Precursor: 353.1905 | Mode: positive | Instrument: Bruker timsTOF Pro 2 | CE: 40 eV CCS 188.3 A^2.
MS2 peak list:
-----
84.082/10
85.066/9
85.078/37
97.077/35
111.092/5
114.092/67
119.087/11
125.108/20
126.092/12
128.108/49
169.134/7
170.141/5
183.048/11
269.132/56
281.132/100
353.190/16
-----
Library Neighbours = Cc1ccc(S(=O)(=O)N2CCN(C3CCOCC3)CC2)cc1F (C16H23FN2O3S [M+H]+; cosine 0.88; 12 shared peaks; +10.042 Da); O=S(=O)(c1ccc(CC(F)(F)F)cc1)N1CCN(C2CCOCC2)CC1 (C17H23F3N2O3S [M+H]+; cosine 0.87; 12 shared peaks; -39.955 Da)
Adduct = [M+H]+
Formula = C18H28N2O3S
Fragments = 281.132 C14H21N2O2S+; 269.132 C13H21N2O2S+; 128.108 C7H14NO+; 114.092 C6H12NO+; 85.078 C4H9N2+
Groups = tertiary amine, sulfonamide, benzene ring, piperazine
Smiles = CC(C)c1ccc(S(=O)(=O)N2CCN(C3CCOCC3)CC2)cc1
